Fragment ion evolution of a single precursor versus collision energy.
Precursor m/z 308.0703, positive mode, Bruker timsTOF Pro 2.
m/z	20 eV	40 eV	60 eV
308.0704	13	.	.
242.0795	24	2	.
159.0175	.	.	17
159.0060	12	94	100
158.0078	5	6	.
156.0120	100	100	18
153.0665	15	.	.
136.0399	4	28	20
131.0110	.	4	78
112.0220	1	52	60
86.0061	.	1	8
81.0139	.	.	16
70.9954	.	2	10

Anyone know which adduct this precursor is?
[M+H]+
Major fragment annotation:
156.0120 C6H6NO2S+, 153.0665 C7H9N2O2+, 136.0399 C7H6NO2+, 112.0220 C5H6NS+
Empirical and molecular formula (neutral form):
C13H13N3O4S
Any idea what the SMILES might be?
CC(NC(=O)c1cc(C2CC2)on1)c1ncc(C(=O)O)s1
